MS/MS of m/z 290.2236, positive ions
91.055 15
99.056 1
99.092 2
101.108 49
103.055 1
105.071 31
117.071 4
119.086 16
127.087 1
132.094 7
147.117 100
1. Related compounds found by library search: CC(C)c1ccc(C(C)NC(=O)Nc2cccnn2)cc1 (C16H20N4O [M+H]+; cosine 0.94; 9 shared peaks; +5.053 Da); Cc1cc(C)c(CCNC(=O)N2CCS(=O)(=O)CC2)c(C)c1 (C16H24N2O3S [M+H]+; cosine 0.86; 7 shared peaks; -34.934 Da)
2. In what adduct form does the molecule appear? [M+H]+
3. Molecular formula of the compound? C17H27N3O
4. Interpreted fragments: 147.117 C11H15+, 105.071 C8H9+, 101.108 C5H13N2+
5. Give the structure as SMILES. N1(C(N)=O)CCCN(C(C)c2ccc(C(C)C)cc2)CC1
6. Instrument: Bruker timsTOF Pro 2
7. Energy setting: 40 eV
8. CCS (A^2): 171.3
